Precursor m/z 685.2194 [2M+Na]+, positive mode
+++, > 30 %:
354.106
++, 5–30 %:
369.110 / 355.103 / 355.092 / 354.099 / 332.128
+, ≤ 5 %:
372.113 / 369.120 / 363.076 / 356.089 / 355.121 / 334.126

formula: C17H18FN3OS
precursor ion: C34H36F2N6NaO2S2+
instrument: Bruker timsTOF Pro 2
collision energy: 20 eV
ccs: 247.8
